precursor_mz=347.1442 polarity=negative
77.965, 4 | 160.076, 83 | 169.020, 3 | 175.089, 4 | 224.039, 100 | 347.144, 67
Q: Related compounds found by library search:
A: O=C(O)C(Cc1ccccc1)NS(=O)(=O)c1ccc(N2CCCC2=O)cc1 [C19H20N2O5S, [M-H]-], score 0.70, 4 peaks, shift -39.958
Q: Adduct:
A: [M-H]-
Q: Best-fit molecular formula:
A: C18H24N2O3S
Q: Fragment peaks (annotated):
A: 224.039 C10H10NO3S-; 169.020 C7H7NO2S-; 160.076 C10H10NO-; 77.965 NO2S-
Q: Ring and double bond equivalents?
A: 8
Q: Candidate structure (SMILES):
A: CC(=O)N1CCc2cc(S(=O)(=O)NCCC3=CCCCC3)ccc21
Q: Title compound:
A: 1-acetyl-N-[2-(cyclohex-1-en-1-yl)ethyl]-2,3-dihydro-1H-indole-5-sulfonamide
Q: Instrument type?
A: Bruker timsTOF Pro 2
Q: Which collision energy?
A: 20/40/60 eV combined
Q: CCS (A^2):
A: 189.3
